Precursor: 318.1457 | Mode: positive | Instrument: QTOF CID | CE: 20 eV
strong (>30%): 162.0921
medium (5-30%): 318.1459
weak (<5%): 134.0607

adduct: [M+H]+
fragments: 162.0921 C10H12NO+, 134.0607 C8H8NO+
formula: C16H19N3O4
rdbe: 9
smiles: COCc1cc(C(=O)NC2CCCOC2c2ccncc2)no1
name: 5-(methoxymethyl)-N-[(2R,3S)-2-(pyridin-4-yl)oxan-3-yl]-1,2-oxazole-3-carboxamide
